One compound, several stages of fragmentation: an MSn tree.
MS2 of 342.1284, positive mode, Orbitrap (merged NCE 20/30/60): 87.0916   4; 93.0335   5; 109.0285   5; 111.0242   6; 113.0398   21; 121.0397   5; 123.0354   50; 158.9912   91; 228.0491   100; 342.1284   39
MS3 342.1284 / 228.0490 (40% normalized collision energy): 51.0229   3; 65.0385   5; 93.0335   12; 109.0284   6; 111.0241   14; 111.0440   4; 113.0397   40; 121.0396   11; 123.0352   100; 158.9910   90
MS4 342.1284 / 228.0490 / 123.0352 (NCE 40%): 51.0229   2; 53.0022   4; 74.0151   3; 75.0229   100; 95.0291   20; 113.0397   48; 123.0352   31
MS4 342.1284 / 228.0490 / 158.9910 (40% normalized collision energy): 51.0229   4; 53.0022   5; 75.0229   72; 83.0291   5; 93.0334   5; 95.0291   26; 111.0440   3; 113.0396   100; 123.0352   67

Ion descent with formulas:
C15H21FN3O3S+, minus C5H10N2O gives C10H11FNO2S+, minus C7H2F gives C3H9NO2S+
C15H21FN3O3S+, minus C5H10N2O gives C10H11FNO2S+, minus C4H7N gives C6H4FO2S+
{"adduct": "[M+H]+", "formula": "C15H20FN3O3S", "smiles": "c1ccc(S(=O)(=O)N2CCCC2C(=O)N2CCNCC2)c(F)c1"}
